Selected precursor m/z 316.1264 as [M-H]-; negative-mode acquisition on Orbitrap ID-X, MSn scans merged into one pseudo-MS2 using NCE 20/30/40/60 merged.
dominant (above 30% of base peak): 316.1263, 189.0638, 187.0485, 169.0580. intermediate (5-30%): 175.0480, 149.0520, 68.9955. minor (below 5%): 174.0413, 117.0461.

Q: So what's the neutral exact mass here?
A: 317.1351
Q: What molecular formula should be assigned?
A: C14H18F3N3O2
Q: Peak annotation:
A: 189.0638 C8H8F3N2-, 187.0485 C8H6F3N2-, 175.0480 C7H6F3N2-, 169.0580 C8H7F2N2-, 149.0520 C8H6FN2-, 68.9955 CF3-
Q: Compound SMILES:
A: C(=O)(Cn1nc(C(F)(F)F)cc1C1CC1)NCC1CCCO1
